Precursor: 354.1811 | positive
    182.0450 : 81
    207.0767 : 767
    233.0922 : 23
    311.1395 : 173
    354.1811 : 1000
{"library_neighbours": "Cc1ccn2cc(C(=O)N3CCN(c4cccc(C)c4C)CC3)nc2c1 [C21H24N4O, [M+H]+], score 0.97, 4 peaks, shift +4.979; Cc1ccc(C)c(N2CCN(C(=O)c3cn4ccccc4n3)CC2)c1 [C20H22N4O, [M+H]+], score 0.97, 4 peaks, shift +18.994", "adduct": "[M+H]+", "neutral_mass": "353.1739", "candidate_formulas": "C20H23N3O3 (-0.3 ppm), C15H24ClN7O (+2.1 ppm), C17H24FN3O4 (-3.6 ppm), C13H20FN9O2 (+4.0 ppm); 22 CHNOPSFCl formulas within 5 ppm", "formula": "C20H23N3O3", "fragments": "311.1395 C18H19N2O3+; 207.0767 C10H11N2O3+", "smiles": "O=C(c1ccc2c(n1)OCCO2)N1CCN(CCc2ccccc2)CC1", "instrument": "Orbitrap ID-X", "collision_energy": "NCE 20%"}
